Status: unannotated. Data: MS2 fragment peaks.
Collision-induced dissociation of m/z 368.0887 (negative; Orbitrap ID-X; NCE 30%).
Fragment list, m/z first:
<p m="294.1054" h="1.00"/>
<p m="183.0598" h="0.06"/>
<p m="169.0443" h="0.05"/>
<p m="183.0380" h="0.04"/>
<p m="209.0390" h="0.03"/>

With [M-H]- as the ion type, we get M = 368.0887 + 1.0073 = 369.0960.
Of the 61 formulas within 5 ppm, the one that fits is C16H17F2N3O3S (+0.3 ppm, RDBE 9).
Main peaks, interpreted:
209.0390 C9H9N2O2S-, loss of C7H7F2NO
183.0598 C8H11N2OS-, loss of C8H5F2NO2
169.0443 C7H9N2OS-, loss of C9H7F2NO2
Observed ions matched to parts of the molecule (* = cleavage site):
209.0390 *C(=O)CSc1nc(CCC)cc(=O)[nH]1
183.0598 *CSc1nc(CCC)cc(=O)[nH]1
169.0443 *Sc1nc(CCC)cc(=O)[nH]1
Structure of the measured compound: MMP-9-IN-1, C16H17F2N3O3S, CCCc1cc(=O)[nH]c(SCC(=O)Nc2ccc(OC(F)F)cc2)n1.
Chemical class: Benzenoids > Benzene and substituted derivatives > Anilides
